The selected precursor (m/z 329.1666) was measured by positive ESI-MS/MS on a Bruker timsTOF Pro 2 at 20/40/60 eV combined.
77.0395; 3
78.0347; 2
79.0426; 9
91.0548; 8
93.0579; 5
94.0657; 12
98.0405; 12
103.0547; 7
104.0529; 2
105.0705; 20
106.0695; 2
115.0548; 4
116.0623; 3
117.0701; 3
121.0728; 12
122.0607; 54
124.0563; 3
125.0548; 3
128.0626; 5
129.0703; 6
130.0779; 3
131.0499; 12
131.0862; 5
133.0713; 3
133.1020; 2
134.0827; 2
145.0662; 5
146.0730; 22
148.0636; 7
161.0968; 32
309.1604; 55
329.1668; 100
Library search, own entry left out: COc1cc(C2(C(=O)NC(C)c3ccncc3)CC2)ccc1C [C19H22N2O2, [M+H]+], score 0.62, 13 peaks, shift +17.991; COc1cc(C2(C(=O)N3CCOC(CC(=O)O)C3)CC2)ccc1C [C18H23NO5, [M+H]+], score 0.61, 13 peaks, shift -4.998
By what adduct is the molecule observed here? [M+H]+
Formula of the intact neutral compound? C19H21FN2O2
Propose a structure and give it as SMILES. O=C(NC(C)c1ccncc1F)C1(c2ccc(C)c(OC)c2)CC1
